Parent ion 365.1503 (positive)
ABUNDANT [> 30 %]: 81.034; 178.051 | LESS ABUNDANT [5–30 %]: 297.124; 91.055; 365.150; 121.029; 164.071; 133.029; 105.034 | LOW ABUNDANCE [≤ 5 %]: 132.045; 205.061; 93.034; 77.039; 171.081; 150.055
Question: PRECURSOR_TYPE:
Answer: [M+H]+
Question: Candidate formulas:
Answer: C14H26ClN4O3P (-0.2 ppm), C21H20N2O4 (+2.0 ppm), C16H29ClN2OS2 (+5.6 ppm), C16H26FO6P (-5.7 ppm), C10H26ClFN6O3S (-8.1 ppm); 97 CHNOPSFCl formulas within 10 ppm
Question: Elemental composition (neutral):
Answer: C21H20N2O4
Question: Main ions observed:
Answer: 297.124 C17H17N2O3+; 178.051 C9H8NO3+; 81.034 C5H5O+
Question: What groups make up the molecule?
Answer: amide; benzene ring; furan
Question: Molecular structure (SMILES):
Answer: NC(=O)COc1cccc(C(=O)N(Cc2ccccc2)Cc2ccco2)c1
Question: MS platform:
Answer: Bruker timsTOF Pro 2
Question: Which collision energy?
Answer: stepped 20/40/60 eV
Question: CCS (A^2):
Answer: 185.4
